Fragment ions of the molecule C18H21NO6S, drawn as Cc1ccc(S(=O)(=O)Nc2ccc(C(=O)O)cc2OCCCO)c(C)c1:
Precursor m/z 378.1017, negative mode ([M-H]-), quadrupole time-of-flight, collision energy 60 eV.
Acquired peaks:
{"ions": [[210.0922, 999], [169.0332, 626], [79.9804, 537], [106.0291, 503], [105.0702, 375], [208.0765, 364], [151.0241, 267], [196.0756, 209], [194.0740, 181], [240.0483, 148], [254.0822, 128], [181.0527, 111]]}
Ion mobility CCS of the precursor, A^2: 187.1
